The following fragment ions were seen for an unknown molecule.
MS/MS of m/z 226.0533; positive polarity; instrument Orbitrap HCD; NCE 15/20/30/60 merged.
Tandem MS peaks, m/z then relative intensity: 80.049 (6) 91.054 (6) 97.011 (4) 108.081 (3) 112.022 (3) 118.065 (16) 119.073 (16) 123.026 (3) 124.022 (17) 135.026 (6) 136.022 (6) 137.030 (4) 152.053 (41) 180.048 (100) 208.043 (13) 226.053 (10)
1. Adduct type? [M+H]+
2. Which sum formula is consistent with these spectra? C10H11NO3S
3. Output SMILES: O=C(O)CN1C(=O)CCCc2sccc21
